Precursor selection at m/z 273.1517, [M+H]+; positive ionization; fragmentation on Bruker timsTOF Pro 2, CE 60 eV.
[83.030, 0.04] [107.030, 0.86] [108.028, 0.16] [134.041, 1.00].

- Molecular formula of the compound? C15H17FN4
- Annotate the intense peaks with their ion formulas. 134.041 C8H5FN+, 107.030 C7H4F+
- Structure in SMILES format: Cc1cnn(CC(C)NCc2ccc(C#N)cc2F)c1
